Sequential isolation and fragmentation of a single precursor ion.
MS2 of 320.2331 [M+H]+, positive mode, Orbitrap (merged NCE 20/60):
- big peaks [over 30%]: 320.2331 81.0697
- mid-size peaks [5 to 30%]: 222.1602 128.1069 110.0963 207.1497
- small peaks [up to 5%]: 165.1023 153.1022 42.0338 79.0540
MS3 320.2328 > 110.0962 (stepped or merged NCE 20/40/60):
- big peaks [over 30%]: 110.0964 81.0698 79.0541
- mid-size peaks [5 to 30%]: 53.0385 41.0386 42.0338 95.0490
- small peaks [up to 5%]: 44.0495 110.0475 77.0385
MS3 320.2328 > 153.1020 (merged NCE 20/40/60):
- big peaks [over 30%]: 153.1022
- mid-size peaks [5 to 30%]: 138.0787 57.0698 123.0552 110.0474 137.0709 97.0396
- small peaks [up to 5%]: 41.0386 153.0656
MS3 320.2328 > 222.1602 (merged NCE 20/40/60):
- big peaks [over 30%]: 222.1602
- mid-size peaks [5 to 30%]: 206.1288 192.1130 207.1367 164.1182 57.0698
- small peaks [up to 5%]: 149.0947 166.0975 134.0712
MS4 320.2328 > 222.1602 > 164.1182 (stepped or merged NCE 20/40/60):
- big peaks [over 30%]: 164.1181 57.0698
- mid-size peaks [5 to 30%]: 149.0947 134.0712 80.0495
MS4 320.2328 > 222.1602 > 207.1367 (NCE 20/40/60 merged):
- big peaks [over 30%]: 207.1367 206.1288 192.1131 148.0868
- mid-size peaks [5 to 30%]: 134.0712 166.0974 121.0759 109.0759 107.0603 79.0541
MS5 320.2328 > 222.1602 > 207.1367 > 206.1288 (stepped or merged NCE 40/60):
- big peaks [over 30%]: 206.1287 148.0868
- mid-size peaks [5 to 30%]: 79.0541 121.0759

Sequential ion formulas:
C18H30N3O2+ -(C11H18N2O2)-> C7H12N+
C18H30N3O2+ -(C10H17NO)-> C8H13N2O+
C18H30N3O2+ -(C6H10O)-> C12H20N3O+ -(C3H6O)-> C9H14N3+
C18H30N3O2+ -(C6H10O)-> C12H20N3O+ -(CH3)-> C11H17N3O+ -(H)-> C11H16N3O+
Formula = C18H29N3O2
Smiles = CC(C)(C)c1ccc(=O)n(CC2CN(C3CCCCC3O)C2)n1
